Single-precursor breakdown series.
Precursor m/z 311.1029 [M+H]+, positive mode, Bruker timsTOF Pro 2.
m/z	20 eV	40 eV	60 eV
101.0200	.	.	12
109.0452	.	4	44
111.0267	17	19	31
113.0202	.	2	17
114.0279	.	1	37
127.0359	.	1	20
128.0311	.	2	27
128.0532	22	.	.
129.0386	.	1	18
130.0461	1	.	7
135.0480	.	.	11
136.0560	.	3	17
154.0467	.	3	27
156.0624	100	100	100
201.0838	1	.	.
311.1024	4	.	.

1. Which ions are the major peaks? 156.0624 C8H8F2N+; 154.0467 C8H6F2N+; 136.0560 C8H7FN+; 135.0480 C8H6FN+; 128.0532 C6H10NS+; 128.0311 C6H4F2N+; 127.0359 C7H5F2+; 114.0279 C6H4F2+
2. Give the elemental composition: C15H16F2N2OS
3. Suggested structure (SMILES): CC(Nc1ccc(F)c(F)c1)C(=O)NCCc1cccs1
4. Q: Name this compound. 2-[(3,4-difluorophenyl)amino]-N-[2-(thiophen-2-yl)ethyl]propanamide
